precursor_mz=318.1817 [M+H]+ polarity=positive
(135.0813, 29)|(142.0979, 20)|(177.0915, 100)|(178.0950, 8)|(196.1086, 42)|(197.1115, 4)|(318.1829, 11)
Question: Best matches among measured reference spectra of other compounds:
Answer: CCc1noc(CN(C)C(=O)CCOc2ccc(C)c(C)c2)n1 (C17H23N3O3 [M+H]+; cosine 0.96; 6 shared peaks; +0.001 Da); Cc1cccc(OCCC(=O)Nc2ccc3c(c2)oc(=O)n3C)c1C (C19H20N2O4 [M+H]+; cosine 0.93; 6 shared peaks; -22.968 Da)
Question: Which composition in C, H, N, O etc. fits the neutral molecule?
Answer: C17H23N3O3
Question: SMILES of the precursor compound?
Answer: Cc1ccc(C)c(OCCC(=O)N(C)C(C)c2nc(C)no2)c1
Question: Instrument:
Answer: Bruker timsTOF Pro 2
Question: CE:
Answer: 20 eV
Question: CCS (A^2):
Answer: 182.2
